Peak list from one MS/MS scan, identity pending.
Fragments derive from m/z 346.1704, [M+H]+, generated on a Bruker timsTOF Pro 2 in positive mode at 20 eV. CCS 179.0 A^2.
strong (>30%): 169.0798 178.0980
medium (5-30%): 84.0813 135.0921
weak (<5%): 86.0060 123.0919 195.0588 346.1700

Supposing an [M+H]+ ion, M works out to 346.1704 - 1.0073 = 345.1631 Da.
Of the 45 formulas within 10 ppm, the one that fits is C17H23N5OS (+2.3 ppm, RDBE 9).
Breaking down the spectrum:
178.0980 C9H12N3O+, loss of C8H12N2S
169.0798 C8H13N2S+, loss of C9H11N3O
135.0921 C8H11N2+, loss of C9H13N3OS
84.0813 C5H10N+, loss of C12H14N4OS; tetrahydropyridinium (piperidine type)
Cleavage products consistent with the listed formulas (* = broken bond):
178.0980 *C(=O)NCc1cccnc1N(C)C
169.0798 *N1CCCCC1c1nccs1
135.0921 *Cc1cccnc1N(C)C
84.0813 *C1CCCCN1*
What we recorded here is N-{[2-(dimethylamino)pyridin-3-yl]methyl}-2-(1,3-thiazol-2-yl)piperidine-1-carboxamide, with formula C17H23N5OS and SMILES CN(C)c1ncccc1CNC(=O)N1CCCCC1c1nccs1.
Isomers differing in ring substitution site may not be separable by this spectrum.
